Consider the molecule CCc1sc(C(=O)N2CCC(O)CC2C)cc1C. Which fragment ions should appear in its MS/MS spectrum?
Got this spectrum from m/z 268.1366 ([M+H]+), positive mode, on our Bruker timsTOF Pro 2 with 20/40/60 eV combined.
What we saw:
pk 81.070 3, pk 91.054 9, pk 98.096 2, pk 110.019 13, pk 138.014 8,
pk 153.037 100, pk 155.034 6, pk 268.137 22
Collision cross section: 163.2
